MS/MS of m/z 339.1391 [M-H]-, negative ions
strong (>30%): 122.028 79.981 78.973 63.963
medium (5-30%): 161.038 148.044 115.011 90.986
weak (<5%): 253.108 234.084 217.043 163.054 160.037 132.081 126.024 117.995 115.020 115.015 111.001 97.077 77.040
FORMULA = C16H24N2O4S
PRECURSOR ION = C16H23N2O4S-
SMILES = CCCS(=O)(=O)NC1CCN(Cc2ccccc2C(=O)O)CC1
INSTRUMENT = Bruker timsTOF Pro 2
COLLISION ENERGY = 60 eV
CCS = 175.6
